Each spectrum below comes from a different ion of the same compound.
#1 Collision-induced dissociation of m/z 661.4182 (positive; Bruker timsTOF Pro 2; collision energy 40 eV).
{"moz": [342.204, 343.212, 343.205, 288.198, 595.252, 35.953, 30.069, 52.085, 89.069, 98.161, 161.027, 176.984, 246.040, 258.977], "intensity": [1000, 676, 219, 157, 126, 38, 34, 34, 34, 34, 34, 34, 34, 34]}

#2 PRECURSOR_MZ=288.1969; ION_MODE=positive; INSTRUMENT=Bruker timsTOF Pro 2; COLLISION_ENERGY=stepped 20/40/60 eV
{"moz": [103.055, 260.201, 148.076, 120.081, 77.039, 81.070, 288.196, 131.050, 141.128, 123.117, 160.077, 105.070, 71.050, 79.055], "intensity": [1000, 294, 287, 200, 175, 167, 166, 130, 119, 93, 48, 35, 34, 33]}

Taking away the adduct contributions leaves 319.2145 from 661.4182 as [2M+Na]+, 319.2158 from 288.1969 as [M+H-CH3OH]+.
FORMULA: C19H29NO3
FRAGMENTS: from the [M+H-CH3OH]+ precursor, 260.201 C17H26NO+; 148.076 C9H10NO+; 120.081 C8H10N+; 103.055 C8H7+; 77.039 C6H5+
SMILES: COC(C)(C(=O)NCC1CCCOC1C(C)C)c1ccccc1
NAME: 2-methoxy-2-phenyl-N-{[2-(propan-2-yl)oxan-3-yl]methyl}propanamide
